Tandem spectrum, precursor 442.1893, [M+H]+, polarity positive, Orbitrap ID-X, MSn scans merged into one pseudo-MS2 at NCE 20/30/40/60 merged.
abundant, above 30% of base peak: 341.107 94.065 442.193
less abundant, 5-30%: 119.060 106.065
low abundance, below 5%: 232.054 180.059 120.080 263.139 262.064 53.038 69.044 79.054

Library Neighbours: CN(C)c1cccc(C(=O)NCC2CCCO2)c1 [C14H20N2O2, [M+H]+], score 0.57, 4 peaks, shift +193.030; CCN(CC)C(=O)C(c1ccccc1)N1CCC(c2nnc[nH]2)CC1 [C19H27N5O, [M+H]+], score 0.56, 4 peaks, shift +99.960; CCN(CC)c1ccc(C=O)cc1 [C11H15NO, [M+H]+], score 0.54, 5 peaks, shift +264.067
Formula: C22H27N5O3S
Smiles: COc1ccc(-n2c(Cc3cccn3C)nnc2SCC(=O)NCC2CCCO2)cc1
